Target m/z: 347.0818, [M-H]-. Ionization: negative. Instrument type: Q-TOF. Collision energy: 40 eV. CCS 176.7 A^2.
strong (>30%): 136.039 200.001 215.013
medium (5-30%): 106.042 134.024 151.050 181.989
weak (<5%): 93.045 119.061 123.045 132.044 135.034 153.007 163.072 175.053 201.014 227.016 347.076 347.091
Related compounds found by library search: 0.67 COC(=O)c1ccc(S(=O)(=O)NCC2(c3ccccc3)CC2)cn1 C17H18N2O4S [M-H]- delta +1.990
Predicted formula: C15H16N4O4S
Mass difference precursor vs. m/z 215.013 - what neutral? C8H8N2
What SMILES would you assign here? c1cc(C)c(S(=O)(=O)N2CCC(c3cnccn3)C2)cc1[N+](=O)[O-]
Identity: 2-[1-(2-methyl-5-nitrobenzenesulfonyl)pyrrolidin-3-yl]pyrazine
